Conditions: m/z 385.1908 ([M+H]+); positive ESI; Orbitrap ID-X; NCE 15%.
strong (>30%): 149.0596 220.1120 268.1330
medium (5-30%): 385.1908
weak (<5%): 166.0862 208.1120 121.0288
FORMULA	C25H24N2O2
SMILES	CCOc1ccc(C(=O)NCC(c2ccccc2)c2c[nH]c3ccccc23)cc1
